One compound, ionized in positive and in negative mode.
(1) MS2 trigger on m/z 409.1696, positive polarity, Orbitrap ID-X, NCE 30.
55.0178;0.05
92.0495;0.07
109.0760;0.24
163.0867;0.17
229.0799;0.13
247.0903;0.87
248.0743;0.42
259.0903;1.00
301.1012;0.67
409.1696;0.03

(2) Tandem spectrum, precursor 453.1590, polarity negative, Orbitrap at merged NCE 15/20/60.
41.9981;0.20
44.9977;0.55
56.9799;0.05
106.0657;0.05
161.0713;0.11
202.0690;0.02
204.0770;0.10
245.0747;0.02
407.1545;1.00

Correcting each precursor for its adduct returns 408.1623 from 409.1696 as [M+H]+; 408.1608 from 453.1590 as [M+HCOO]-.
FORMULA	C22H24N4O2S
FRAGMENTS	from the [M+H]+ precursor, 301.1012 C16H17N2O2S+, 259.0903 C14H15N2OS+, 247.0903 C13H15N2OS+, 163.0867 C9H11N2O+, 109.0760 C6H9N2+
SMILES	CC(C)c1ccc(-c2nc(C(=O)NCCC(=O)NCc3cccnc3)cs2)cc1
